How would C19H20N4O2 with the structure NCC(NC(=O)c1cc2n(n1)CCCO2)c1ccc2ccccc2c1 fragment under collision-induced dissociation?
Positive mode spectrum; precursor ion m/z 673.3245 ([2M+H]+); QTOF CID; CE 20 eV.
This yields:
over 30% | 337.167 [C19H21N4O2+]
5 to 30% | 320.138 [C19H18N3O2+]
up to 5% | 153.070 [C12H9+]
